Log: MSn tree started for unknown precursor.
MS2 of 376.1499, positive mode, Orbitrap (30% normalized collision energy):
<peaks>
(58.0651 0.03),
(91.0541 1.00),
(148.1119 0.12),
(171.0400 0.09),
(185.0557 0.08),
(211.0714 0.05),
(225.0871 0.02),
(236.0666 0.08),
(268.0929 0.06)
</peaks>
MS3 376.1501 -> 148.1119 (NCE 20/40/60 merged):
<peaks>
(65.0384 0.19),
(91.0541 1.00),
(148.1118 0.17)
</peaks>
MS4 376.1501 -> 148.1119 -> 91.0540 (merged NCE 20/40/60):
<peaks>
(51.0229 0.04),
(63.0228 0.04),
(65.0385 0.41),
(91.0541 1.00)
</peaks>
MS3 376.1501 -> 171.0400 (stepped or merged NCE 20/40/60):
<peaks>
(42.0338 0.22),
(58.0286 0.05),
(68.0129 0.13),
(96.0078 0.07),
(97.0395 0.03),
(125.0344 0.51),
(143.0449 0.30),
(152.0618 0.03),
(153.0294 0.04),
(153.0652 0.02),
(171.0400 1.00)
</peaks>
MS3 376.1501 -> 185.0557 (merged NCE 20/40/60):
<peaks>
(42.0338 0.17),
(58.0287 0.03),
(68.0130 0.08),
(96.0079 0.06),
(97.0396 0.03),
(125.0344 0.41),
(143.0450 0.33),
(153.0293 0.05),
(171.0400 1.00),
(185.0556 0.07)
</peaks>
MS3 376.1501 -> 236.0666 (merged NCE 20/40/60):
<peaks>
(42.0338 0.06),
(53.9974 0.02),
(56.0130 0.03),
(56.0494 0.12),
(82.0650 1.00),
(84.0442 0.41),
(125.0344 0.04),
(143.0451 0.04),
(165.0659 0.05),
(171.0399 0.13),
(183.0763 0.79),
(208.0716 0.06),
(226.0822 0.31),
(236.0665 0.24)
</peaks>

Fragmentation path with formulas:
C18H22N3O6+ -(C8H8N2O6)-> C10H14N+ -(C3H7N)-> C7H7+
C18H22N3O6+ -(C12H15NO2)-> C6H7N2O4+
C18H22N3O6+ -(C11H13NO2)-> C7H9N2O4+
C18H22N3O6+ -(C8H12O2)-> C10H10N3O4+
1. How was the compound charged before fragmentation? [M+H]+
2. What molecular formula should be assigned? C18H21N3O6
3. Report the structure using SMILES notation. COC(=O)c1nc(C(C)(C)NC(=O)OCc2ccccc2)n(C)c(=O)c1O
